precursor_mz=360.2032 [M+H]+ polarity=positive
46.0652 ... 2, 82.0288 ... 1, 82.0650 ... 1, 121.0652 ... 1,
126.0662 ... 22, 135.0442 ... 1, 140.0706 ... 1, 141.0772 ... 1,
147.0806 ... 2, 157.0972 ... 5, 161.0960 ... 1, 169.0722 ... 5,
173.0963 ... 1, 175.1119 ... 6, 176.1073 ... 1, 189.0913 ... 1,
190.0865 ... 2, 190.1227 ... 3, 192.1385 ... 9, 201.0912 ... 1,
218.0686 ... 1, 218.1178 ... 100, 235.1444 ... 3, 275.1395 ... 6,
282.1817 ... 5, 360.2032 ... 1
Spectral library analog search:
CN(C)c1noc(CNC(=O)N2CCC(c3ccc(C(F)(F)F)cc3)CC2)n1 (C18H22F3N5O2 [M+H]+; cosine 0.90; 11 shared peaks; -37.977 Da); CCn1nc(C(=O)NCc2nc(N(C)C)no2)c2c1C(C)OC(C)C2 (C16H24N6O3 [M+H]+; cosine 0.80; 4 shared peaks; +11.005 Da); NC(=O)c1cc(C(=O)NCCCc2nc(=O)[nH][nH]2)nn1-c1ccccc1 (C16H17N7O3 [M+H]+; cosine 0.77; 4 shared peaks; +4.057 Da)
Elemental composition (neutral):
C18H25N5O3
Which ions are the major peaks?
218.1178 C13H16NO2+; 192.1385 C12H18NO+; 175.1119 C12H15O+; 169.0722 C6H9N4O2+; 126.0662 C5H8N3O+
If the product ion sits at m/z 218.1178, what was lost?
C5H10N4O
Please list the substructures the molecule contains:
methoxy, urea, benzene ring, piperidine
Putative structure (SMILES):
COc1cccc(C2CCN(C(=O)NCc3nc(N(C)C)no3)CC2)c1
Instrument:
Orbitrap ID-X
CE:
20% (normalized)
